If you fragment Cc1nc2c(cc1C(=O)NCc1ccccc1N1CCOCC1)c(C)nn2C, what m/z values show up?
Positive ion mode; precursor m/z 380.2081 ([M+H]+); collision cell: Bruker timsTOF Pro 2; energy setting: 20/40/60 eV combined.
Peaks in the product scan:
peak(188.0830, 100)(C10H10N3O+) peak(380.2093, 45)(C21H26N5O2+) peak(176.1080, 43)(C11H14NO+) peak(160.0875, 22)(C9H10N3+) peak(164.1080, 15)(C10H14NO+) peak(146.0974, 6)(C10H12N+) peak(148.1127, 6)(C10H14N+) peak(118.0643, 6)(C8H8N+) peak(119.0626, 3)(C7H7N2+) peak(120.0815, 3)(C8H10N+) peak(120.0560, 3) peak(132.0770, 2) peak(92.0499, 2)(C6H6N+) peak(131.0740, 2)(C9H9N+)
